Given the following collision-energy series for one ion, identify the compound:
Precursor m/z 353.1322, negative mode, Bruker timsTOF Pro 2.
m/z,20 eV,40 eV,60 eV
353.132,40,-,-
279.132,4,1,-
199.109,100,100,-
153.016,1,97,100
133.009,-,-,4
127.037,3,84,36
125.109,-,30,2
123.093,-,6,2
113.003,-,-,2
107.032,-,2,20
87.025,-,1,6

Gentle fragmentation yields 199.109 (C9H15N2O3-) as the main ion, while stronger fragmentation makes 153.016 (C8H3F2O-) the main ion.
ADDUCT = [M-H]-
FRAGMENTS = 199.109 C9H15N2O3-, 153.016 C8H3F2O-, 127.037 C7H5F2-, 125.109 C7H13N2-
FORMULA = C17H20F2N2O4
SMILES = O=C(Cc1ccc(F)c(F)c1)N1CCN(C2(C(=O)O)CCOC2)CC1
NAME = 3-{4-[2-(3,4-difluorophenyl)acetyl]piperazin-1-yl}oxolane-3-carboxylic acid
